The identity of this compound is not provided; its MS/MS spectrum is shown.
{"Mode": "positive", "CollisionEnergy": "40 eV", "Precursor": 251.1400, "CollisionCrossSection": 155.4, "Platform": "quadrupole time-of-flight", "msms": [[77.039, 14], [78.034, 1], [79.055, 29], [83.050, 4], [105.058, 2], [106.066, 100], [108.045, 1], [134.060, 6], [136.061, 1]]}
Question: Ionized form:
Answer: [M+H]+
Question: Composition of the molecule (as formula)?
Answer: C13H18N2O3
Question: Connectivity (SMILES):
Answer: O=C(NCC1(O)CCOC1)c1[nH]ccc1C1CC1
